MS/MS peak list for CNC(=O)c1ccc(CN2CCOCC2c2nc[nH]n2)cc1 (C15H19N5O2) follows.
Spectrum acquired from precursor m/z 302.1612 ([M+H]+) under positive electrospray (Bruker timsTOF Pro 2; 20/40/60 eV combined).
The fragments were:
- 233.130 100
- 120.082 65
- 148.077 38
- 302.163 4
- 90.047 4
- 91.055 3
- 118.042 3
- 107.050 3
CCS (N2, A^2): 174.6
